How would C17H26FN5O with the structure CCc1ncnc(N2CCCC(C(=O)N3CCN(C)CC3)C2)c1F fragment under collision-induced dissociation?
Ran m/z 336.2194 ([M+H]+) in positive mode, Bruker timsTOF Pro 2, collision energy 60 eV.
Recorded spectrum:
- ABUNDANT, above 30% of base peak: 150.011; 180.094 [C9H11FN3+]; 154.078 [C7H9FN3+]; 143.062
- LESS ABUNDANT, 5-30%: 208.125 [C11H15FN3+]; 125.052 [C6H6FN2+]; 122.999
